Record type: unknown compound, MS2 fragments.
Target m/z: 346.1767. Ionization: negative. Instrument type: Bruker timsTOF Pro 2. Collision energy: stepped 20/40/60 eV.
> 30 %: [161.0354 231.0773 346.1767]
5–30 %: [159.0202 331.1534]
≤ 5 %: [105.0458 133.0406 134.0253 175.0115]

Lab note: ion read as [M-H]-, so M = 346.1767 + 1.0073 = 347.1840 Da.
Accurate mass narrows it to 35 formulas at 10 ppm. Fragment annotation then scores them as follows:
C18H25N3O4 -1.5 ppm, 98%
C10H27ClFN7O3 -2.4 ppm, 40%
C14H21N9O2 +6.2 ppm, 62%
C18H25N3O4 was retained as the molecular formula: -1.5 ppm, RDBE 8, best fragment agreement.
Diagnostic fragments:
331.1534 C17H21N3O4-, loss of a methyl radical (CH3)
231.0773 C12H11N2O3-, loss of C6H13NO
161.0354 C8H5N2O2-, loss of C10H19NO2
159.0202 C8H3N2O2-, loss of C10H21NO2
Final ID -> CN1C(=O)C(C)(C)COc2ccc(NC(=O)CN3CCOCC3)cc21 | C18H25N3O4
